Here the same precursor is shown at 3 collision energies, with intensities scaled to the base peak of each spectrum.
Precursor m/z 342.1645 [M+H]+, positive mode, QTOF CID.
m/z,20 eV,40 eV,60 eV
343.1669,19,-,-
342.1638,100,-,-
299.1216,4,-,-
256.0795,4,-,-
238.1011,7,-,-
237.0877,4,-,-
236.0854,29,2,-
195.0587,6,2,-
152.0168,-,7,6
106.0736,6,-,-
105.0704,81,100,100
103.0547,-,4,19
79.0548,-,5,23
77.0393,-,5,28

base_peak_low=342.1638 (C19H24N3OS+); base_peak_high=105.0704 (C8H9+)
FORMULA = C19H23N3OS
SMILES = Cc1ccccc1CN1CCN(C(=O)c2csc(C3CC3)n2)CC1
